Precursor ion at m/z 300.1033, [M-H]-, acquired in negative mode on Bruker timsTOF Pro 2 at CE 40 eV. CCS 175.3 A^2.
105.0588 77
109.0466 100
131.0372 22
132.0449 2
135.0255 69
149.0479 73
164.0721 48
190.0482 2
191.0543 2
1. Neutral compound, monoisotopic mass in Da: 301.1114
2. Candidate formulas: C7H14F3N7O3 (-1.5 ppm), C17H16FNO3 (-2.8 ppm), C9H23N3O4S2 (-8.0 ppm), C13H20NO5P (+8.9 ppm), C11H22F2NO2PS (+9.6 ppm); 41 CHNOPSFCl formulas within 10 ppm
3. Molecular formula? C17H16FNO3
4. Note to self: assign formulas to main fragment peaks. 149.0479 C8H7NO2-; 109.0466 C7H6F-; 105.0588 C7H7N-
5. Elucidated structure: COC(=O)c1ccc(C)c(NC(=O)Cc2ccc(F)cc2)c1
